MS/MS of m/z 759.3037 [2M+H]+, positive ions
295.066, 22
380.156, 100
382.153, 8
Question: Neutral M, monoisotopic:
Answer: 379.1478
Question: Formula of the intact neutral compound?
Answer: C17H22FN5O2S
Question: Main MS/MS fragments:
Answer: 295.066 C12H12FN4O2S+
Question: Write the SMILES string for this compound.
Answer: O=S(=O)(NC1CCc2nnc(-c3ccc(F)cc3)n2C1)N1CCCCC1
Question: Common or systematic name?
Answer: N-[3-(4-fluorophenyl)-5H,6H,7H,8H-[1,2,4]triazolo[4,3-a]pyridin-6-yl]piperidine-1-sulfonamide
Question: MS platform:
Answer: Bruker timsTOF Pro 2
Question: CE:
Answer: 40 eV
Question: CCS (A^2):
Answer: 261.9
